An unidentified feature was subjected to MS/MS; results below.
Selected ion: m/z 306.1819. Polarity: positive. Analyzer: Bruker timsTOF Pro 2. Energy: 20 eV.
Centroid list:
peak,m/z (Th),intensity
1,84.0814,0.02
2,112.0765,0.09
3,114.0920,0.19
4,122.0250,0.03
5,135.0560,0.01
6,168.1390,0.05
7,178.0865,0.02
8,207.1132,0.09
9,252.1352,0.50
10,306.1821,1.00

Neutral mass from [M+H]+: 306.1819 - 1.0073 = 305.1746 Da.
At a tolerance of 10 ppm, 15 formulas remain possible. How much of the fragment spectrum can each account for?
C9H23N9OS 0.0 ppm, 91%
C16H23N3O3 +2.2 ppm, 100%
C11H24ClN7O +5.0 ppm, 99%
C10H24N7O2P +5.6 ppm, 94%
The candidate C16H23N3O3 wins on explained fragment intensity; error +2.2 ppm, RDBE 7.
Interpretation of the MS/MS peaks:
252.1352 C12H18N3O3+, loss of C4H6
207.1132 C11H15N2O2+, loss of C5H9NO
168.1390 C10H18NO+, loss of C6H6N2O2
114.0920 C6H12NO+, loss of C10H12N2O2
112.0765 C6H10NO+, loss of C10H14N2O2
Everything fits CN1CCOC(CN(CC2CC2)C(=O)c2cncc(O)c2)C1, a C16H23N3O3 molecule.
